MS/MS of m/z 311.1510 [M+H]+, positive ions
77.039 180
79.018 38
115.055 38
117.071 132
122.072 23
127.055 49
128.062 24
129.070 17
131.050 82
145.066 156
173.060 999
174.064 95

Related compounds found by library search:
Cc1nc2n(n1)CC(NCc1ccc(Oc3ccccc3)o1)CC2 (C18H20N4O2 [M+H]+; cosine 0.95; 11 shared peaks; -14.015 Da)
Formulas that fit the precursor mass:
C9H20ClFN8O (+1.5 ppm), C17H18N4O2 (+2.4 ppm), C9H22N6O4S (+4.5 ppm), C11H20F2N4O4 (-5.0 ppm); 31 CHNOPSFCl formulas within 10 ppm
Neutral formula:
C17H18N4O2
Precursor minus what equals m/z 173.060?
C6H10N4
What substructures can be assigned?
secondary amine; benzene ring; furan
Write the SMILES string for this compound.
c1ccc(Oc2ccc(CNC3CCc4ncnn4C3)o2)cc1
MS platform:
Bruker timsTOF Pro 2
Energy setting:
40 eV
CCS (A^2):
163.8
